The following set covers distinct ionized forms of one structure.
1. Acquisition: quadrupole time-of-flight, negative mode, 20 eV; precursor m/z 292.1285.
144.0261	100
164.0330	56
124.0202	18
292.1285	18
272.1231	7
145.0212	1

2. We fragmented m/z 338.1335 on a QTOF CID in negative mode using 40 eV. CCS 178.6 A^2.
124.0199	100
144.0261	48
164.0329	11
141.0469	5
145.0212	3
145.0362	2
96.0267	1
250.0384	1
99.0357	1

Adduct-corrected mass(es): 293.1358 from 292.1285 as [M-H]-; 293.1353 from 338.1335 as [M+HCOO]-.
Suggest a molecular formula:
C12H18F3N3O2
Major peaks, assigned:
from the [M-H]- precursor, 272.1231 C12H16F2N3O2-; 164.0330 C6H5F3NO-; 144.0261 C6H4F2NO-; 124.0202 C6H3FNO-
Can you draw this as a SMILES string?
CC(C)=CCNC(=O)NC1CC(=O)N(CC(F)(F)F)C1
Putative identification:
3-(3-methylbut-2-en-1-yl)-1-[5-oxo-1-(2,2,2-trifluoroethyl)pyrrolidin-3-yl]urea
